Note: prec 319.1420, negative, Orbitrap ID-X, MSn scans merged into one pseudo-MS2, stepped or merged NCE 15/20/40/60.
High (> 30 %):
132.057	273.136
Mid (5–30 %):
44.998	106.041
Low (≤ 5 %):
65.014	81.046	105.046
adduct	[M+HCOO]-
formula	C14H18N4O2
smiles	CC1(NC(=O)Nc2ccn3ccnc3c2)CCCOC1
